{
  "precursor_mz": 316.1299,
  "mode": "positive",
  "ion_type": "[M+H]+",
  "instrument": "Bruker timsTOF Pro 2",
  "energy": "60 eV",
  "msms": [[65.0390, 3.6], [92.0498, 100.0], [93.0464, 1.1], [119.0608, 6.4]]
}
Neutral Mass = 315.1219
Formula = C16H17N3O4
Precursor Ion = C16H18N3O4+
Groups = carboxylic acid, amide, pyridine, piperidine, pyrimidine
Smiles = Cc1ccn2c(=O)c(C(=O)N3CCCCC3C(=O)O)cnc2c1
